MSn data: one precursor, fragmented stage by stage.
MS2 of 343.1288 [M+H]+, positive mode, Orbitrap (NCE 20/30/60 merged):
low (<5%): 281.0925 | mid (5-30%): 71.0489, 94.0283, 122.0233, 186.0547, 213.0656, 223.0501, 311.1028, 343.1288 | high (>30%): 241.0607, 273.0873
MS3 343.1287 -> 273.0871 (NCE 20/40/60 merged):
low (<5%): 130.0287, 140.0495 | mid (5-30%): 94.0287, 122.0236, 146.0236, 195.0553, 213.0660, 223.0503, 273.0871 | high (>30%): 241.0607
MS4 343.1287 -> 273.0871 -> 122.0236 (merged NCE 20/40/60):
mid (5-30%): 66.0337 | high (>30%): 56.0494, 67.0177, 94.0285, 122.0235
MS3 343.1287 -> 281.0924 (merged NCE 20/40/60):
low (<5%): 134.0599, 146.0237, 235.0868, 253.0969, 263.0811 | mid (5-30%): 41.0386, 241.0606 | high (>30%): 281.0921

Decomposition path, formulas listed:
C18H19N2O5+ -(C4H6O)-> C14H13N2O4+ -(C8H9NO2)-> C6H4NO2+
C18H19N2O5+ -(C2H6O2)-> C16H13N2O3+
Q: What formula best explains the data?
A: C18H18N2O5
Q: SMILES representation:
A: COC(=O)c1ccccc1NC(=O)c1ccnc(OC2CCOC2)c1
